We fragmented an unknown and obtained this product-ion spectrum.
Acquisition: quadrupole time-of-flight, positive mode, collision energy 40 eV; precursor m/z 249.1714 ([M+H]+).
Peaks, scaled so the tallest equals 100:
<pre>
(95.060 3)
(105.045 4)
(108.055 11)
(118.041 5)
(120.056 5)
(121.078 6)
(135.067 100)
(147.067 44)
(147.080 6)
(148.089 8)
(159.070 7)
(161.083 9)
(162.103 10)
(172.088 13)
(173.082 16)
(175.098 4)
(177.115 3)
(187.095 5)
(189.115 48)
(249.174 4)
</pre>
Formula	C13H20N4O
Smiles	C(N(CCC)c1nc(C)cc(C#N)n1)C(C)(C)O
